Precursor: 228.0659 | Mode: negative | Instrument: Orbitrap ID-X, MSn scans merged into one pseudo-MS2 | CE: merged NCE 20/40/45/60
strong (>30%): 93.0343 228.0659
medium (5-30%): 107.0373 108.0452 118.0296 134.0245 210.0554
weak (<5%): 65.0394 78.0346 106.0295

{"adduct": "[M-H]-", "candidate_formulas": "C7H12N5O2P (+1.4 ppm), C11H13F2NS (-2.2 ppm), C13H11NO3 (-3.1 ppm), C6H8FN7O2 (+3.6 ppm); 7 CHNOPSFCl formulas within 5 ppm", "formula": "C13H11NO3", "precursor_ion": "C13H10NO3-", "fragments": "210.0554 C13H8NO2-; 134.0245 C7H4NO2-; 118.0296 C7H4NO-; 108.0452 C6H6NO-; 107.0373 C6H5NO-; 93.0343 C6H5O-; 78.0346 C5H4N-; 65.0394 C5H5-", "class": "Benzenoids > Benzene and substituted derivatives > Anilides", "smiles": "O=C(Nc1ccc(O)cc1)c1ccccc1O", "name": "osalmid"}
